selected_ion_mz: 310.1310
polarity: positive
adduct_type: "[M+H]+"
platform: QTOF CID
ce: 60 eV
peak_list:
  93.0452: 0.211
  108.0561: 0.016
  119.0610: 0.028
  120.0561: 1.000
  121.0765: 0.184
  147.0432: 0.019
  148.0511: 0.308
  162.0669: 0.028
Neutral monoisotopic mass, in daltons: 309.1226. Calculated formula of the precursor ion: C16H16N5O2+. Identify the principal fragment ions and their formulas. 148.0511 C7H6N3O+, 121.0765 C7H9N2+, 120.0561 C6H6N3+, 93.0452 C5H5N2+. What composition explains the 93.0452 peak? C5H5N2+. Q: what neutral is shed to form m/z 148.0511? C9H10N2O. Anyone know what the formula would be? C16H15N5O2. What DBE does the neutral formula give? 12. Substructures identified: amide, pyridine, pyrazole. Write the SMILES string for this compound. c1nn(C)cc1-c1nc(C(=O)N2CCc3cnccc32)c(C)o1.
